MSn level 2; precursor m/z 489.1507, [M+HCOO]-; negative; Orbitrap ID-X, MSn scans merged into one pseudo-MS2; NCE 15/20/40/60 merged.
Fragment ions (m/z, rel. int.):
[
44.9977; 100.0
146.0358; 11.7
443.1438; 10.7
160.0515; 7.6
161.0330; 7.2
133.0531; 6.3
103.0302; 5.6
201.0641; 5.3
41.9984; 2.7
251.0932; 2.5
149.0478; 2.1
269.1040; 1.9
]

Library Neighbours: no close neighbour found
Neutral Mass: 444.1522
Candidate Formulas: C14H28N4O10S (-0.3 ppm), C21H19F3N6O2 (+0.8 ppm), C17H29N6O2PS2 (-1.4 ppm), C14H26ClFN6O7 (-2.4 ppm), C26H21F5O (+2.8 ppm); 124 CHNOPSFCl formulas within 5 ppm
Formula: C21H19F3N6O2
Precursor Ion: C22H20F3N6O4-
Fragments: 443.1438 C21H18F3N6O2-, 161.0330 C6H4F3N2-, 160.0515 C8H6N3O-, 146.0358 C7H4N3O-, 103.0302 C6H3N2-
Smiles: n1cccc2c(=O)n(CC(=O)N3CC4CN(c5ccc(C(F)(F)F)cn5)CC4C3)cnc12
